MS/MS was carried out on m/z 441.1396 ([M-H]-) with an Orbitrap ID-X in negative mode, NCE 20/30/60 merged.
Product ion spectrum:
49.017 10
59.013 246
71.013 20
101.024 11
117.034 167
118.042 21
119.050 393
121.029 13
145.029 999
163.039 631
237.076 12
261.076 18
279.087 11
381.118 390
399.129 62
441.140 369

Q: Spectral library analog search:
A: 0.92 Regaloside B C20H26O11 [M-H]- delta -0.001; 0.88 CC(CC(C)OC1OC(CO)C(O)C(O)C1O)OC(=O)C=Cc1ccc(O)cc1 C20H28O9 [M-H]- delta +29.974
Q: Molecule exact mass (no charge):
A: 442.1475
Q: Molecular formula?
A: C20H26O11
Q: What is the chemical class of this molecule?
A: Glycerolipids
Q: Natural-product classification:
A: Shikimates and Phenylpropanoids > Phenylpropanoids (C6-C3) > Cinnamic acids and derivatives
Q: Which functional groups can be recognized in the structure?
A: ester, phenol, alcohol, glycoside, benzene ring
Q: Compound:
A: Regaloside I
Q: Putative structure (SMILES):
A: CC(=O)OCC(COC1OC(CO)C(O)C(O)C1O)OC(=O)C=Cc1ccc(O)cc1
Q: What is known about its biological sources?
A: Lilium auratum
